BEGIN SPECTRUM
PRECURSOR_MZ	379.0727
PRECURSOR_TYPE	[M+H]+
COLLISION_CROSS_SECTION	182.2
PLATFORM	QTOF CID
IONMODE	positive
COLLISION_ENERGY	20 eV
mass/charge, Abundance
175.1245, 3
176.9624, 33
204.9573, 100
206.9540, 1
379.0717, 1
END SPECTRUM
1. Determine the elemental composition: C17H16Cl2N4O2
2. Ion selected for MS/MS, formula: C17H17Cl2N4O2+
3. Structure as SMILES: Cc1cc(C)cc(N(CCC#N)C(=O)Cn2ncc(Cl)c(Cl)c2=O)c1
4. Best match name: N-(2-cyanoethyl)-2-(4,5-dichloro-6-oxo-1,6-dihydropyridazin-1-yl)-N-(3,5-dimethylphenyl)acetamide
